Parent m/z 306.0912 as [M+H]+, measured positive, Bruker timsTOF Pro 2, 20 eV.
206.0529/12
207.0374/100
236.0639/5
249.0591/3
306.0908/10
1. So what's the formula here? C12H9F2N7O
2. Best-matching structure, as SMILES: O=C(NCc1nnn[nH]1)c1ccn(-c2ccc(F)cc2F)n1
